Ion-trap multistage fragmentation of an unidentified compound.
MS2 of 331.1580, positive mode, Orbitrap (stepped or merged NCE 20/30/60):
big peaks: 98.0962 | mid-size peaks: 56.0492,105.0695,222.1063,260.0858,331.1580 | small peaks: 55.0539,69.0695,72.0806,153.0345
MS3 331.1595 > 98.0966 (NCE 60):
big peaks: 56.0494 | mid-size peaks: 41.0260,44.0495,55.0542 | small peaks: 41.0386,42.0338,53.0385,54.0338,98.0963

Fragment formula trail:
C17H23N4OS+ -(C11H11N3OS)-> C6H12N+
adduct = [M+H]+
formula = C17H22N4OS
smiles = Cc1ccccc1Cc1n[nH]c(SCCN2CCCC2)nc1=O
